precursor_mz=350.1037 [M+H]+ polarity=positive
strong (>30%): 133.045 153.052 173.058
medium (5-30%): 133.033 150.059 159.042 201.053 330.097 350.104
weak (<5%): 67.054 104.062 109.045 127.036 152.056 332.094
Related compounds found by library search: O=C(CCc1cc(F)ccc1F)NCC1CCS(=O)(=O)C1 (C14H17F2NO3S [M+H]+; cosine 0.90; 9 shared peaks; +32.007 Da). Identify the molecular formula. C15H18F3NO3S. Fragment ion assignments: 330.097 C15H18F2NO3S+, 201.053 C10H8F3O+, 173.058 C9H8F3+, 150.059 C5H12NO2S+, 133.045 C9H6F+. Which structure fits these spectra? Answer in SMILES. O=C(CCc1cccc(C(F)(F)F)c1)NC1CCS(=O)(=O)CC1. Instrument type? Bruker timsTOF Pro 2. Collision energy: 20/40/60 eV combined. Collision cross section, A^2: 174.8.
